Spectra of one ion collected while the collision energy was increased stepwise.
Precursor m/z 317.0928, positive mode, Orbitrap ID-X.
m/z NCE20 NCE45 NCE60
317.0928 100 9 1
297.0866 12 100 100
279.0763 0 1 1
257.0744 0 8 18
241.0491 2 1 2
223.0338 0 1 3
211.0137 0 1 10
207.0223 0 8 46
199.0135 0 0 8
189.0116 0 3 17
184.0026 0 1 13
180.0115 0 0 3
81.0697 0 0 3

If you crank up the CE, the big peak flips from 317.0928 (C14H16F3N2OS+) to 297.0866 (C14H15F2N2OS+).
Question: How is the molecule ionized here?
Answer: [M+H]+
Question: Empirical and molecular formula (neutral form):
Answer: C14H15F3N2OS
Question: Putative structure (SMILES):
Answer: OCC1CCN(c2nc3c(C(F)(F)F)cccc3s2)CC1
